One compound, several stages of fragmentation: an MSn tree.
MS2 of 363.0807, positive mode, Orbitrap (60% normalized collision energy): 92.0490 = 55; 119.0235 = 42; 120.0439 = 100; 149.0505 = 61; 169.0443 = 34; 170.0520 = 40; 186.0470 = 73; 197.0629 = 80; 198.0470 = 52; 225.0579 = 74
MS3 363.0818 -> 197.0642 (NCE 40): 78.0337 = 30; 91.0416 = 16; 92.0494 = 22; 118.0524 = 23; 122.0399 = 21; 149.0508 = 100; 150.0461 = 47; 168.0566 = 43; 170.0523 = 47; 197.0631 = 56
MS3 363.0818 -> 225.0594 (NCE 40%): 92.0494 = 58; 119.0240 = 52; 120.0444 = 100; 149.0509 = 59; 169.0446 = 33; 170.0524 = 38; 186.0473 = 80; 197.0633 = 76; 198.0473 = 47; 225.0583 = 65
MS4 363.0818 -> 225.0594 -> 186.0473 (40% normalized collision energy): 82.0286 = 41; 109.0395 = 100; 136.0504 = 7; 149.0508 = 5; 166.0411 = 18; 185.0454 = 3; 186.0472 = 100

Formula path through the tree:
C17H14ClF2N4O+ -(C9H7ClO)-> C8H7F2N4+
Question: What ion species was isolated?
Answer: [M+H]+
Question: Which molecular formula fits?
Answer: C17H13ClF2N4O
Question: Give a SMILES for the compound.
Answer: C1(c2ccc(Cl)cc2)CCN1C(=O)c1ccc2nnc(C(F)F)n2c1
